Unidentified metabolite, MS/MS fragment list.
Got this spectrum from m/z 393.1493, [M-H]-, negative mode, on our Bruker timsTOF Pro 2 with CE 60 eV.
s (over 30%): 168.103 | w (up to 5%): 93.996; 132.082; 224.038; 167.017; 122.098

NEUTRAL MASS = 394.1562
PRECURSOR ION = C19H25N2O5S-
FORMULA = C19H26N2O5S
GROUPS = carboxylic acid, amide, sulfonamide, benzene ring, pyrrolidine
SMILES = CNS(=O)(=O)c1ccc(CCC(=O)N2C(C(=O)O)CC3CCCCC32)cc1
NAME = 1-{3-[4-(methylsulfamoyl)phenyl]propanoyl}-octahydro-1H-indole-2-carboxylic acid
